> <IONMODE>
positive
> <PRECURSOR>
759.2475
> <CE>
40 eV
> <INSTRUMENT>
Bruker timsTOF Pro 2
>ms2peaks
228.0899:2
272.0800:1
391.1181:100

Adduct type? [2M+Na]+
Neutral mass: 368.1285
Candidate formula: C19H17FN4O3
